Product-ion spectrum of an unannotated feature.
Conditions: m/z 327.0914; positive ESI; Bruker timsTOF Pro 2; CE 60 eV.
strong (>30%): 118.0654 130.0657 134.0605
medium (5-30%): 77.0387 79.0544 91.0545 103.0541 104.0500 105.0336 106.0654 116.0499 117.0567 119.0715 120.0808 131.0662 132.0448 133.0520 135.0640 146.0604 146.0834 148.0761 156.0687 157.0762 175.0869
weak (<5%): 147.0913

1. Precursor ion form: [M+H]+
2. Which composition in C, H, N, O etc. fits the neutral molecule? C16H14N4O2S
3. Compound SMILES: O=C1NCCN(Cc2nc(-c3cccs3)no2)c2ccccc21
4. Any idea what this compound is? 1-{[3-(thiophen-2-yl)-1,2,4-oxadiazol-5-yl]methyl}-2,3,4,5-tetrahydro-1H-1,4-benzodiazepin-5-one
